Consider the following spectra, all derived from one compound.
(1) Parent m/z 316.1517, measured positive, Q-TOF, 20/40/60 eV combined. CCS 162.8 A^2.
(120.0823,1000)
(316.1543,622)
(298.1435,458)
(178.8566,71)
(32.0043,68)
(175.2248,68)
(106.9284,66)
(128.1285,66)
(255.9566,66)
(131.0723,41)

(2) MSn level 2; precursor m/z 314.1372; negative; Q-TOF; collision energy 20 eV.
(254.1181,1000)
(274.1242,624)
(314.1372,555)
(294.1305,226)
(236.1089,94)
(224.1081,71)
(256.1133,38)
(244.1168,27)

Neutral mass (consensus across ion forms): 315.1444 from 316.1517 as [M+H]+; 315.1445 from 314.1372 as [M-H]-
{"formula": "C16H20F3NO2", "fragments": "from the [M+H]+ precursor, 298.1435 C16H19F3NO+; 131.0723 C9H9N+; 32.0043 CHF+", "smiles": "O=C(Nc1ccc(CCO)cc1)C1CCCCC1C(F)(F)F"}
